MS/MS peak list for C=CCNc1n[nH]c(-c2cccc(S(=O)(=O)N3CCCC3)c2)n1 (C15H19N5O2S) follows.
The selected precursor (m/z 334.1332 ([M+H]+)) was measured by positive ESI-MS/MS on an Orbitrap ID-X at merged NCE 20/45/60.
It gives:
strong (>30%): 334.1327 [C15H20N5O2S+] 199.0976 [C11H11N4+] 200.1054 [C11H12N4+] 70.0648 [C4H8N+]
medium (5-30%): 118.0521 159.0661 [C8H7N4+] 158.0583 [C8H6N4+] 104.0491 103.0412 172.0867 160.0739 [C8H8N4+] 232.0954
